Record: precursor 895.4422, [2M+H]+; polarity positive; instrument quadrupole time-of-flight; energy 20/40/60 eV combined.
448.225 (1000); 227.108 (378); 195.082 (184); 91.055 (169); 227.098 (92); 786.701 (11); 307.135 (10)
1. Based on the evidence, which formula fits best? C26H29N3O4
2. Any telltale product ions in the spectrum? 91.055 = benzyl/tropylium
3. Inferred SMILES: c1cc(OCc2ccccc2)c(OC)cc1CN(C)C(=O)c1cc(N2CCOCC2)ccn1
